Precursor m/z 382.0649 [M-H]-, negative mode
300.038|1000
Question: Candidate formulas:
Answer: C17H14ClN7S (+0.5 ppm), C23H14NO3P (+2.7 ppm), C13H22ClN3O4S2 (-4.8 ppm), C12H20ClFN5O2PS (-6.8 ppm), C16H21Cl2F2NOS (+8.6 ppm); 167 CHNOPSFCl formulas within 10 ppm
Question: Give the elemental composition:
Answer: C17H14ClN7S
Question: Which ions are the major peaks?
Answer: 300.038 C15H11ClN3S-
Question: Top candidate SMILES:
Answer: Cc1ccc(-n2c(SCc3nnn[nH]3)nnc2-c2cccc(Cl)c2)cc1
Question: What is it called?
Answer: 5-({[5-(3-chlorophenyl)-4-(4-methylphenyl)-4H-1,2,4-triazol-3-yl]sulfanyl}methyl)-1H-1,2,3,4-tetrazole
Question: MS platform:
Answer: Bruker timsTOF Pro 2
Question: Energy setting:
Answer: 20 eV
Question: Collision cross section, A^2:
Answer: 190.1
